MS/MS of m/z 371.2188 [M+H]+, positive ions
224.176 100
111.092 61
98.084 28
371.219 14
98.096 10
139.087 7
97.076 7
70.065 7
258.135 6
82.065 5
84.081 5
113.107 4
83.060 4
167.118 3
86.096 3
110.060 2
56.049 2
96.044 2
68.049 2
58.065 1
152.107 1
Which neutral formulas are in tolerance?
C19H26N6O2 (-0.5 ppm), C11H28ClFN10O (-1.3 ppm), C24H28F2O (+1.9 ppm), C16H32F2N2O3S (+3.7 ppm), C27H27F (+5.0 ppm); 26 CHNOPSFCl formulas within 5 ppm
Identify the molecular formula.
C19H26N6O2
Signature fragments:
84.081 = tetrahydropyridinium (piperidine type)
Any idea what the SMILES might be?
O=C(CN1CCN(Cc2nc(-c3ccccn3)no2)CC1)N1CCCCC1
Instrument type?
Orbitrap ID-X
Collision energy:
NCE 20/30/60 merged
